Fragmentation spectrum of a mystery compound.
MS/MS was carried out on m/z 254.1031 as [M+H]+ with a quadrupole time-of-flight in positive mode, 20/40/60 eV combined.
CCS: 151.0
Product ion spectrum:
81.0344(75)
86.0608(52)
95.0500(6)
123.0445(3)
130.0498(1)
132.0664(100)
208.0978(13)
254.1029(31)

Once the [M+H]+ adduct is accounted for, M = 254.1031 - 1.0073 = 253.0958 Da.
Candidate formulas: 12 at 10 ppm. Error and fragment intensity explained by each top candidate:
C9H16FNO6 -1.4 ppm, 67%
C12H15NO5 +3.2 ppm, 100%
C7H16ClN5O3 +6.5 ppm, 67%
Best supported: C12H15NO5, mass error +3.2 ppm, RDBE 6.
Assign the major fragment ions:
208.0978 C11H14NO3+, loss of formic acid (or H2O + CO) (CH2O2)
132.0664 C5H10NO3+, loss of C7H6O2
123.0445 C7H7O2+, loss of C5H9NO3
95.0500 C6H7O+, loss of C6H9NO4
86.0608 C4H8NO+, loss of C8H8O4
81.0344 C5H5O+, loss of C7H11NO4
Substructure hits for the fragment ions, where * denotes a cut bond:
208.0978 *C1CN(C(=O)CCc2ccco2)CCO1
132.0664 *N1CCOC(C(=O)O)C1
123.0445 *C(=O)CCc1ccco1
95.0500 *CCc1ccco1
Match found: C12H15NO5 / O=C(O)C1CN(C(=O)CCc2ccco2)CCO1
